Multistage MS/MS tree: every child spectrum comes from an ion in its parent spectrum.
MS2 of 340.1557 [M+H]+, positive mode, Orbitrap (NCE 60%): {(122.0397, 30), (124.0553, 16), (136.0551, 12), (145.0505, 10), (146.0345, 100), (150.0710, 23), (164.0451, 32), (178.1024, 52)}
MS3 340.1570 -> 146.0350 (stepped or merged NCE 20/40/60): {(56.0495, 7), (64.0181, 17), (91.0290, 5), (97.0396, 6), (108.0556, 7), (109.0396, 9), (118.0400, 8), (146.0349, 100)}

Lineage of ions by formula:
C18H19FN5O+ -(C11H15FN2)-> C7H4N3O+
FORMULA: C18H18FN5O
SMILES: O=C(NC1CCCN(c2ccccc2F)C1)c1cnn2cccnc12
